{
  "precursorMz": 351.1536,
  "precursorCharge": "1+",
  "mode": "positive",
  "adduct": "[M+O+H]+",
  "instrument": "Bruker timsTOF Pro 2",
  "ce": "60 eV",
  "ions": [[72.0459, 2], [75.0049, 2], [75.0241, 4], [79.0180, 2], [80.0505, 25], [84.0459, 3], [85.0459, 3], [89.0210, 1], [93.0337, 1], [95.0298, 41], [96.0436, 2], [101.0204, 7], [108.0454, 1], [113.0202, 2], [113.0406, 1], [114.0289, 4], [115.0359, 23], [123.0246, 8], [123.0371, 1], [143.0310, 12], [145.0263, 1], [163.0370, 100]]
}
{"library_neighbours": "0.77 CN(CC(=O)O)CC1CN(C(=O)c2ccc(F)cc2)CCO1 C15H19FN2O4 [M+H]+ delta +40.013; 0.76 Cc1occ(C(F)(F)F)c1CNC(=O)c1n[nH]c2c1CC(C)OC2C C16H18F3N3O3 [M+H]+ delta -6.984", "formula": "C15H21F3N2O3", "smiles": "C1C(O)C(CC(=O)N(C)C)CN1Cc1c(C(F)(F)F)coc1C"}
